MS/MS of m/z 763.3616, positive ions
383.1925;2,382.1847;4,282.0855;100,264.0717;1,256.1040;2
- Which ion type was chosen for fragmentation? [2M+H]+
- Molecular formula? C18H22F3N5O
- Calc. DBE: 9
- Instrument: Bruker timsTOF Pro 2
- Energy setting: 60 eV
- CCS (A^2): 278.6
